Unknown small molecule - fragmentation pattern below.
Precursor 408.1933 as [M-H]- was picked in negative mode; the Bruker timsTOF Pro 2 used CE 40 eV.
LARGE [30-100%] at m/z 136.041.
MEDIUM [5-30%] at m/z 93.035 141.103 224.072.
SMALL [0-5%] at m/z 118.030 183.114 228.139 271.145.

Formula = C23H27N3O4
Smiles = NC(=O)CC1CCCN(C(=O)CC(NC(=O)c2ccc(O)cc2)c2ccccc2)C1
Name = N-{3-[3-(carbamoylmethyl)piperidin-1-yl]-3-oxo-1-phenylpropyl}-4-hydroxybenzamide
